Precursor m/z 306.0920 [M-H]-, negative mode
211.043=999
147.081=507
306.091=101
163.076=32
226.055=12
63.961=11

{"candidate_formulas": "C14H17N3O3S (+0.7 ppm), C11H21ClF3NOS (+2.7 ppm), C17H13F4N (+2.8 ppm); 47 CHNOPSFCl formulas within 10 ppm", "formula": "C14H17N3O3S", "precursor_ion": "C14H16N3O3S-", "fragments": "211.043 C10H11O3S-, 147.081 C10H11O-", "smiles": "Cc1n[nH]cc1NS(=O)(=O)c1ccc2c(c1)CC(C)(C)O2", "instrument": "Bruker timsTOF Pro 2", "collision_energy": "40 eV", "ccs": "176.4"}
